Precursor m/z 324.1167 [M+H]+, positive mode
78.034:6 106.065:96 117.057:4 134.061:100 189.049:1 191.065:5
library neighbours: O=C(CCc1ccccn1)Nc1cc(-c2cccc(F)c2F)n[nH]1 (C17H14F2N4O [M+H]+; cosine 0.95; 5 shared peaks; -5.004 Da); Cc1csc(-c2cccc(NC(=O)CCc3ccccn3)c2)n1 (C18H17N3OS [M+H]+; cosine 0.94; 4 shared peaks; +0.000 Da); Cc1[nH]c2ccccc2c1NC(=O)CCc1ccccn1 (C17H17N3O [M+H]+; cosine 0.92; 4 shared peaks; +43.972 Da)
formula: C18H17N3OS
fragments: 191.065 C10H11N2S+, 134.061 C8H8NO+, 117.057 C8H7N+, 106.065 C7H8N+, 78.034 C5H4N+
smiles: Cc1csc(-c2ccc(NC(=O)CCc3ccccn3)cc2)n1
instrument: Bruker timsTOF Pro 2
collision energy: 40 eV
ccs: 185.1
